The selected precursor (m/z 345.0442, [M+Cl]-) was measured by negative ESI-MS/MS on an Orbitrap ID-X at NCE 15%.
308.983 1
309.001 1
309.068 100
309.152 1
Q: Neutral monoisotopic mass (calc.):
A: 310.0749
Q: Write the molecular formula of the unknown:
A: C13H10N8S
Q: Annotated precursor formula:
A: C13H10ClN8S-
Q: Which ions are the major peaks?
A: 309.068 C13H9N8S-
Q: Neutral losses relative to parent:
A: ClH (hydrogen chloride) to 309.068
Q: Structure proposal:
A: Cn1c(Sc2ncc(C#N)c(N)n2)nnc1-c1ccncc1
